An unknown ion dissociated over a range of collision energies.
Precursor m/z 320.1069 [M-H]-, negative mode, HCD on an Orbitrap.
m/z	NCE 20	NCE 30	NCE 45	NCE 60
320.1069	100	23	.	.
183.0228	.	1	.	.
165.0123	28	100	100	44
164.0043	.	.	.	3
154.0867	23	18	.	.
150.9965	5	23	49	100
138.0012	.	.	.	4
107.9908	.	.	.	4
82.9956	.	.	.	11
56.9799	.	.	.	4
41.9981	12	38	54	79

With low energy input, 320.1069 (C15H18N3O3S-) is the prominent product ion; with high energy input, 150.9965 (C6H3N2OS-) is.
Neutral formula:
C15H19N3O3S
Suggested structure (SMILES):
O=C(Cn1cnc2sccc2c1=O)NCC1(O)CCCCC1
